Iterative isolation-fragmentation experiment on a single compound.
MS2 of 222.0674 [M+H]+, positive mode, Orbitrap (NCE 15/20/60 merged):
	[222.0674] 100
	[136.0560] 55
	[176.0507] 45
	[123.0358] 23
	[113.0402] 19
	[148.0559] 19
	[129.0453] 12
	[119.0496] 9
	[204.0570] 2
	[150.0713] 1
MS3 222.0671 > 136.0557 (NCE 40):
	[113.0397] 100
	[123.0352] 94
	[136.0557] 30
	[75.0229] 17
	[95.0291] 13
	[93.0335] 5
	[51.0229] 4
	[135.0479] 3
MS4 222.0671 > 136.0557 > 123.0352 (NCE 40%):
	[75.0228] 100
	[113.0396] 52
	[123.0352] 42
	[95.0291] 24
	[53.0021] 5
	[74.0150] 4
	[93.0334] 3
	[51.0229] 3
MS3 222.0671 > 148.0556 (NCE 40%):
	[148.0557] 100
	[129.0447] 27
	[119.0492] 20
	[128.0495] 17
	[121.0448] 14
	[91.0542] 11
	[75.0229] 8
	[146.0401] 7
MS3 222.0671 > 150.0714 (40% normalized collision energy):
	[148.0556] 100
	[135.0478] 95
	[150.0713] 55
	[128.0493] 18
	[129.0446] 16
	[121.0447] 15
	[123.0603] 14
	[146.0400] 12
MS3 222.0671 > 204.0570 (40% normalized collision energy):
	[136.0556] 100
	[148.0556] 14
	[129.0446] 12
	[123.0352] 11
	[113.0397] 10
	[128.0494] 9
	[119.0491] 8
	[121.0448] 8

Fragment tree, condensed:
C10H9FN3O2+ -(H2O)-> C10H7FN3O+
FORMULA	C10H8FN3O2
SMILES	Cc1c(C(=O)O)nnn1-c1ccc(F)cc1
